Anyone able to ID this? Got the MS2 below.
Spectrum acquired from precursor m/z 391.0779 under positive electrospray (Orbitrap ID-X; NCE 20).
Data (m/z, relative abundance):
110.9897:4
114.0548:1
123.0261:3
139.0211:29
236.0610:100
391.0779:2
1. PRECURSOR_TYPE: [M+H]+
2. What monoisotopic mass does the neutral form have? 390.0708
3. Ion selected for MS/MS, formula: C18H19N2O4S2+
4. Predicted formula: C18H18N2O4S2
5. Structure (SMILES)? Cc1ccc(S(=O)(=O)c2nc(-c3cccs3)oc2N2CCOCC2)cc1
